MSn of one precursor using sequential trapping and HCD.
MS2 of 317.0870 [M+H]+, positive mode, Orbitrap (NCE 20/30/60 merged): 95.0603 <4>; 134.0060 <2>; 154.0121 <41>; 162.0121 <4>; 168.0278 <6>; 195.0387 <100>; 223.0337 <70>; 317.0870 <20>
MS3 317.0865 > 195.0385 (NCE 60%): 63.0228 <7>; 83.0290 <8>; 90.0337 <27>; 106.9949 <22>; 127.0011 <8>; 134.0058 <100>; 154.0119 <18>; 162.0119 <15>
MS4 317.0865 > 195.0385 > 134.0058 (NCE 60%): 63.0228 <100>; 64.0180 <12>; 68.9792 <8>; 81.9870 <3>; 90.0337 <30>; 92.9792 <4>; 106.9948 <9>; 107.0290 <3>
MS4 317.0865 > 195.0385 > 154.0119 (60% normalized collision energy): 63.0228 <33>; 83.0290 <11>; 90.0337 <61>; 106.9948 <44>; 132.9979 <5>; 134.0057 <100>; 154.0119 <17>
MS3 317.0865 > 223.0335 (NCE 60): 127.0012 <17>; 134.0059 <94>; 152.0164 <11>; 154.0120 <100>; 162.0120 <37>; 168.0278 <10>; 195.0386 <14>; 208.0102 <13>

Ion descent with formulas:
C15H14FN4OS+ -(C6H6N2O)-> C9H8FN2S+ -(C2H4FN)-> C7H4NS+
C15H14FN4OS+ -(C6H6N2O)-> C9H8FN2S+ -(C2H3N)-> C7H5FNS+
C15H14FN4OS+ -(C5H6N2)-> C10H8FN2OS+
Best-fit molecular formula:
C15H13FN4OS
Give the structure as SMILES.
CN(CC(=O)Nc1cccnc1)c1nc2c(F)cccc2s1
